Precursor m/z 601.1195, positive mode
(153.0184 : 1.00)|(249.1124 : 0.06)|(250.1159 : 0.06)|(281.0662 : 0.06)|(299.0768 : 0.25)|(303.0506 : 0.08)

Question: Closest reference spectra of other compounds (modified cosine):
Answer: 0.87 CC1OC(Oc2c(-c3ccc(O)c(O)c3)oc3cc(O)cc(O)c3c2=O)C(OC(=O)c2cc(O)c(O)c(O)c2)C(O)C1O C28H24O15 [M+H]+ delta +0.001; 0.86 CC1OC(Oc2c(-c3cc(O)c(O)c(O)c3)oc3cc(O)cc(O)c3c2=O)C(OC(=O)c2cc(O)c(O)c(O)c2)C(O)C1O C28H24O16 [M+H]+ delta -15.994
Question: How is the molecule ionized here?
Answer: [M+H]+
Question: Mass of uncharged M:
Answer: 600.1115
Question: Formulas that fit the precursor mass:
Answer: C23H24ClF6N4O4P (-0.9 ppm), C28H24O15 (+1.2 ppm), C22H26ClFN8O5S2 (-3.0 ppm); 524 CHNOPSFCl formulas within 5 ppm
Question: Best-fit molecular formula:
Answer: C28H24O15
Question: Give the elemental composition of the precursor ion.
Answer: C28H25O15+
Question: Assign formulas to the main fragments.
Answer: 303.0506 C15H11O7+; 299.0768 C13H15O8+; 281.0662 C13H13O7+; 153.0184 C7H5O4+
Question: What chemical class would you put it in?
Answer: Phenylpropanoids and polyketides > Flavonoids > Flavonoid glycosides
Question: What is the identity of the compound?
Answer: 3''-Galloylquercitrin
Question: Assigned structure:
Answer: CC1OC(Oc2c(-c3ccc(O)c(O)c3)oc3cc(O)cc(O)c3c2=O)C(O)C(OC(=O)c2cc(O)c(O)c(O)c2)C1O
Question: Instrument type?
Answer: Orbitrap ID-X
Question: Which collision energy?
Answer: NCE 20%
